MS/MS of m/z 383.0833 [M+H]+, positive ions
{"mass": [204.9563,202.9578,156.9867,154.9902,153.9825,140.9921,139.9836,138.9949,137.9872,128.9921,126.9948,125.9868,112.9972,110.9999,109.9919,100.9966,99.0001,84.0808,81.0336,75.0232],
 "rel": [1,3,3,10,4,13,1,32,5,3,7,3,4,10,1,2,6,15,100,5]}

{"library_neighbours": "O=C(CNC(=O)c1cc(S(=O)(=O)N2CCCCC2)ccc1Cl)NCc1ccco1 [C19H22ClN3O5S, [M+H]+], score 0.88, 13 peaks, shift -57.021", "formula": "C17H19ClN2O4S", "smiles": "O=C(NCc1ccco1)c1cc(S(=O)(=O)N2CCCCC2)ccc1Cl", "instrument": "Bruker timsTOF Pro 2", "collision_energy": "60 eV", "ccs": "190.6"}
